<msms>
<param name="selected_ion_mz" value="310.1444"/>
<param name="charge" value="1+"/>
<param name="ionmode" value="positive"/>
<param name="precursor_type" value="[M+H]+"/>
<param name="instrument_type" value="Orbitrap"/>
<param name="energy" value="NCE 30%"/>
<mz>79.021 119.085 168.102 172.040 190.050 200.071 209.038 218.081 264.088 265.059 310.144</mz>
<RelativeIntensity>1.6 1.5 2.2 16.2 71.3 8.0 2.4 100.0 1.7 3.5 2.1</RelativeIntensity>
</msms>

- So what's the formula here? C19H19NO3
- Which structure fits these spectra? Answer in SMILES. CCOc1ccccc1N1C(=O)C2C3C=CC(C4CC34)C2C1=O
